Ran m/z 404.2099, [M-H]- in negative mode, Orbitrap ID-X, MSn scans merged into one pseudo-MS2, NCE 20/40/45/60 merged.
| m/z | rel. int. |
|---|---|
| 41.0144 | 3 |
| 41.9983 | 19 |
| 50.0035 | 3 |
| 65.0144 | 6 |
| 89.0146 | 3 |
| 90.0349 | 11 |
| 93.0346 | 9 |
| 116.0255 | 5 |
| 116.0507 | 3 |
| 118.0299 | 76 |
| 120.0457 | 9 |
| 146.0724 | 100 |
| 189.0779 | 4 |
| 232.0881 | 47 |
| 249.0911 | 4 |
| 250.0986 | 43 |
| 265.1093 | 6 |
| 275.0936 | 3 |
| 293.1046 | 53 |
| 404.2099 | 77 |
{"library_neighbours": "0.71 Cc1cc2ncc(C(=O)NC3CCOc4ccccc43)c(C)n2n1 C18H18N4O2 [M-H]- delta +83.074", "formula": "C23H27N5O2", "smiles": "c1cccc2c1C(NC(=O)c1cc(C)nc3n[nH]c(C)c13)CC1(CCN(C)CC1)O2"}
